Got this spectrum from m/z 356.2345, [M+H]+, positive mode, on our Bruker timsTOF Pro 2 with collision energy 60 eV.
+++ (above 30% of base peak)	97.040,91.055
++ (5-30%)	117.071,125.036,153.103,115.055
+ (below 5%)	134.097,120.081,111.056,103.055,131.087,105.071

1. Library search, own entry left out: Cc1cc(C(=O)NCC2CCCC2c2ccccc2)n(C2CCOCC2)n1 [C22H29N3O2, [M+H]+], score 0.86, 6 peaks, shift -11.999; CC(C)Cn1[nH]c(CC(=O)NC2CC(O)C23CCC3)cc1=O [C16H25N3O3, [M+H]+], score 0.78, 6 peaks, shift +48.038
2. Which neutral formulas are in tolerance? C16H32F3N3S (+0.9 ppm), C21H29N3O2 (+3.5 ppm), C18H33ClF3N (+5.2 ppm), C10H29N9O5 (-5.5 ppm), C14H34FN5S2 (+9.2 ppm); 30 CHNOPSFCl formulas within 10 ppm
3. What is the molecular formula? C21H29N3O2
4. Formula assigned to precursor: C21H30N3O2+
5. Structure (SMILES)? CC(C)Cn1[nH]c(CC(=O)N2CC(c3ccccc3)(C(C)C)C2)cc1=O
